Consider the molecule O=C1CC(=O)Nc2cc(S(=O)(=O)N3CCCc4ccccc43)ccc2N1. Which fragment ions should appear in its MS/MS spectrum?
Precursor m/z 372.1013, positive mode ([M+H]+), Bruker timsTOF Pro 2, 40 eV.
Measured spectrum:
large: 176.058 [C9H8N2O2+], 134.048 [C7H6N2O+], 133.089 [C9H11N+], 132.082 [C9H10N+] | medium: 330.091 [C16H16N3O3S+], 199.017 [C7H7N2O3S+], 117.058 [C8H7N+], 115.055 [C9H7+] | small: 148.076, 130.064 [C9H8N+], 118.067, 105.072
Ion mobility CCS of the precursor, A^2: 189.5
